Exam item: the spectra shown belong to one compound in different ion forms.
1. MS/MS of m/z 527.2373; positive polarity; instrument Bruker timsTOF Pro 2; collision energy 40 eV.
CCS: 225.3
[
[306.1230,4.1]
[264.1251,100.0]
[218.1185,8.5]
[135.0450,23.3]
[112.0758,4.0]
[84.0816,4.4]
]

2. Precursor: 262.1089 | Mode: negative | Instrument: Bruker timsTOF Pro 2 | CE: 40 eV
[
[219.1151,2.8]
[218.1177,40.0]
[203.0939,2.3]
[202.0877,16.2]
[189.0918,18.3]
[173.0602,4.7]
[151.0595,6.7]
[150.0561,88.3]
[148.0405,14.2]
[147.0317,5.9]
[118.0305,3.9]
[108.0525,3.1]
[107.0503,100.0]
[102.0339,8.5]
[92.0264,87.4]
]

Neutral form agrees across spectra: 263.1150 from 527.2373 as [2M+H]+; 263.1162 from 262.1089 as [M-H]-.
{"formula": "C14H17NO4", "fragments": "from the [M-H]- precursor, 218.1177 C13H16NO2-; 189.0918 C12H13O2-; 150.0561 C8H8NO2-; 107.0503 C7H7O-; 92.0264 C6H4O-", "smiles": "c1c(OC)cccc1C(=O)N1CCC(C)(C(=O)O)C1"}
